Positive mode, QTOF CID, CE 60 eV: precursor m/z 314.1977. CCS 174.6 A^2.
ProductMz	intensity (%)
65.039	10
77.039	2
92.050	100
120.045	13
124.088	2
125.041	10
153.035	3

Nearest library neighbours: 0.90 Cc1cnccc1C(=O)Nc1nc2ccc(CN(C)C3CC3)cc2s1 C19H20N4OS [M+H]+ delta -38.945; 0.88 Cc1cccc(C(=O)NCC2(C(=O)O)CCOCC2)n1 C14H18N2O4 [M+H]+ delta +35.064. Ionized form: [M+H]+. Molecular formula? C17H23N5O. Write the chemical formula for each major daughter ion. 120.045 C7H6NO+; 92.050 C6H6N+; 65.039 C5H5+. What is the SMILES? Cc1ncccc1C(=O)N1CCCC(c2nncn2C(C)C)C1.
